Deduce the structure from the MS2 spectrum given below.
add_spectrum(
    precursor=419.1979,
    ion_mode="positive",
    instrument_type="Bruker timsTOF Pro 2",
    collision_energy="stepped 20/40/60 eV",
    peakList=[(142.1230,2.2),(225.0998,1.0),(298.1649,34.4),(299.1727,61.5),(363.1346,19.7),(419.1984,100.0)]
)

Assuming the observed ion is [M+Na]+, M is 419.1979 - 22.9892 = 396.2087 Da.
formula_candidates=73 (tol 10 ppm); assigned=C20H32N2O4S; error=+1.0 ppm; rdbe=6
Product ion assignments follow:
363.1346 C16H24N2NaO4S+, loss of butene (C4H8)
299.1727 C16H24N2NaO2+, loss of C4H8O2S
Proposed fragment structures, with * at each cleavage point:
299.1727 *Cc1cccc(NC(=O)C2COCCN2CCCC)c1
Everything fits C(CCC)N1CCOCC1C(=O)Nc1cccc(CS(=O)(=O)C(C)(C)C)c1, a C20H32N2O4S molecule.
